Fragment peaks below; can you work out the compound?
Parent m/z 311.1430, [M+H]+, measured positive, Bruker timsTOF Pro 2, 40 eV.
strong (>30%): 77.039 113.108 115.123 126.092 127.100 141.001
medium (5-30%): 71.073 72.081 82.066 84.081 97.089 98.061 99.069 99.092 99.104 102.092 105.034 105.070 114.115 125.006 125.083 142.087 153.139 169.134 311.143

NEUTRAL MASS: 310.1351
PRECURSOR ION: C15H23N2O3S+
FRAGMENTS: 141.001 C6H5O2S+, 127.100 C7H13NO+, 126.092 C7H12NO+, 115.123 C6H15N2+, 77.039 C6H5+
DIAGNOSTIC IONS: 77.039 = phenyl
FORMULA: C15H22N2O3S
RDBE: 6
GROUPS: amide, tertiary amine, benzene ring, piperazine
SMILES: CCN1CCN(C(=O)C(C)S(=O)(=O)c2ccccc2)CC1
